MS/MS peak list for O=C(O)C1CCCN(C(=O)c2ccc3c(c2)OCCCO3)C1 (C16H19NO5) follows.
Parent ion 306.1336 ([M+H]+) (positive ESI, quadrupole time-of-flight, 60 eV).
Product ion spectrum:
moz = { 65.0386, 77.0386, 79.0179, 79.0540, 81.0329, 84.0806, 91.0543, 93.0330, 93.0701, 103.0545, 107.0129, 109.0285, 121.0288, 121.0648, 131.0496, 136.0156, 137.0236, 149.0238, 149.0604, 177.0550 };
y = { 16, 31, 5, 4, 9, 3, 22, 3, 35, 10, 62, 21, 100, 6, 2, 16, 62, 79, 7, 68 };
